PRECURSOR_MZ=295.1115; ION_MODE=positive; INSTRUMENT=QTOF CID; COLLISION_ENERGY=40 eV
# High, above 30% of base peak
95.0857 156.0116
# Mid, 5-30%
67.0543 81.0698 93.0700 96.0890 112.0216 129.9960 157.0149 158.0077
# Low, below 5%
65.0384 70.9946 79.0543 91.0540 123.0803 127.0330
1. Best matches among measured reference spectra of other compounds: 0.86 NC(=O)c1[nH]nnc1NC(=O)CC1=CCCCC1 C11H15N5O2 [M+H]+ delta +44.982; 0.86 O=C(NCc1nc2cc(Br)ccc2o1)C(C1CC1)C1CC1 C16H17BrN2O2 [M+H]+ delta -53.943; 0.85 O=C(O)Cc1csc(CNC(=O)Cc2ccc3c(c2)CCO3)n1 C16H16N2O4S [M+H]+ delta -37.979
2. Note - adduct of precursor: [M+H]+
3. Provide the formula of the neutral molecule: C14H18N2O3S
4. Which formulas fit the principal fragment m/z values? 156.0116 C6H6NO2S+; 129.9960 C4H4NO2S+; 112.0216 C5H6NS+; 95.0857 C7H11+; 93.0700 C7H9+; 81.0698 C6H9+; 67.0543 C5H7+
5. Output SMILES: c1nc(C(C)NC(=O)CC2=CCCCC2)sc1C(=O)O
6. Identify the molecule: 2-{1-[2-(cyclohex-1-en-1-yl)acetamido]ethyl}-1,3-thiazole-5-carboxylic acid
